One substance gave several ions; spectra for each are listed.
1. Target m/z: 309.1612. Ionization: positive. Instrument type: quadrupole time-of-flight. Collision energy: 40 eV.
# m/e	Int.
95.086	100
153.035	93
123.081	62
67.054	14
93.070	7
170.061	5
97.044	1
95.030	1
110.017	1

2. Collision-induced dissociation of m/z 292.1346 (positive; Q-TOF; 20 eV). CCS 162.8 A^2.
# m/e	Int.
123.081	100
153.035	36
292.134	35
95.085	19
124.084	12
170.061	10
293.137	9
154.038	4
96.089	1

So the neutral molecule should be 308.1539 from 309.1612 as [M+H]+, 308.1539 from 292.1346 as [M+H-NH3]+.
Formula	C16H21FN2O3
Fragments	from the [M+H-NH3]+ precursor, 170.061 C8H9FNO2+, 153.035 C8H6FO2+, 123.081 C8H11O+, 95.085 C7H11+
Smiles	Fc1cc(OC)ccc1C(=O)NC1CCCCCC1C(N)=O
